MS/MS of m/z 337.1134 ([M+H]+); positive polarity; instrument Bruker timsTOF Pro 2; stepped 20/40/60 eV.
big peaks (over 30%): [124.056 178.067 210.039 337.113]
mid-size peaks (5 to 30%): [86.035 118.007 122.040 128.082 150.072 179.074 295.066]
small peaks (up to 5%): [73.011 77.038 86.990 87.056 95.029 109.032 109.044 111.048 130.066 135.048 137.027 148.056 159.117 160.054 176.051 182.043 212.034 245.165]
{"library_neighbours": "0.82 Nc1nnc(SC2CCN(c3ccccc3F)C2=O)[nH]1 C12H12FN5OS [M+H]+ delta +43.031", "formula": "C15H17FN4O2S", "diagnostic_ions": "77.038 = phenyl", "smiles": "CCCn1c(O)nnc1SC1CCN(c2ccccc2F)C1=O"}
